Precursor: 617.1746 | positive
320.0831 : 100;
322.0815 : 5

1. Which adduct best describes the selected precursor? [2M+Na]+
2. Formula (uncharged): C16H15N3OS
3. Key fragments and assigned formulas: 320.0831 C16H15N3NaOS+
4. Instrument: Bruker timsTOF Pro 2
5. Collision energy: 20 eV
6. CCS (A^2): 251.4
